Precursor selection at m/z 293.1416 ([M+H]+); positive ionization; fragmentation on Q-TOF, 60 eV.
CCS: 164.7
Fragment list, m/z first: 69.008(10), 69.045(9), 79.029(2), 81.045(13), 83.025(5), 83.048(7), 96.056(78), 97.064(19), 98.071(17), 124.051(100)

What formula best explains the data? C14H17FN4O2
Assigned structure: CC(CNC(=O)Nc1ccn(C)n1)Oc1ccccc1F
What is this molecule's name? 1-[2-(2-fluorophenoxy)propyl]-3-(1-methyl-1H-pyrazol-3-yl)urea
